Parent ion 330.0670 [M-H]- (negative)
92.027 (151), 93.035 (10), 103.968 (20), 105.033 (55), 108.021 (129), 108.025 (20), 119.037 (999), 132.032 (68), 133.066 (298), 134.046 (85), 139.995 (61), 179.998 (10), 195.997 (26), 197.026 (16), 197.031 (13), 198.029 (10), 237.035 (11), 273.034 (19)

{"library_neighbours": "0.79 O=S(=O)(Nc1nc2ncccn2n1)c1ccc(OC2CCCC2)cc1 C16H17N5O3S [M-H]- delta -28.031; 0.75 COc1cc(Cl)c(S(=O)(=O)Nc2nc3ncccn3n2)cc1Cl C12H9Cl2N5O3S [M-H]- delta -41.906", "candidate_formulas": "C14H19ClNO4P (+0.8 ppm), C14H13N5O3S (+1.1 ppm), C13H17NO7S (+5.1 ppm), C11H15Cl2N7O (+8.3 ppm); 77 CHNOPSFCl formulas within 10 ppm", "formula": "C14H13N5O3S", "precursor_ion": "C14H12N5O3S-", "fragments": "134.046 C5H4N5-, 133.066 C9H9O-, 132.032 C5H2N5-, 119.037 C5H3N4-, 105.033 C7H5O-", "smiles": "O=S(=O)(Nc1nc2ncccn2n1)c1ccc(OC2CC2)cc1", "instrument": "Bruker timsTOF Pro 2", "collision_energy": "60 eV", "ccs": "181.0"}
